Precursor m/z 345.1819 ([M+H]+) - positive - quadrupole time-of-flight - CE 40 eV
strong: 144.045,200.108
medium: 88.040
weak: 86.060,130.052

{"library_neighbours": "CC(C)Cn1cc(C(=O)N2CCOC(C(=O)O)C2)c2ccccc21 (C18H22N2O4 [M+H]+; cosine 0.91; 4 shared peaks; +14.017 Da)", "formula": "C19H24N2O4", "rdbe": "9", "groups": "carboxylic acid; amide; benzene ring; indole; morpholine", "smiles": "CC(C)Cn1cc(C(=O)N2CCOC(CC(=O)O)C2)c2ccccc21"}
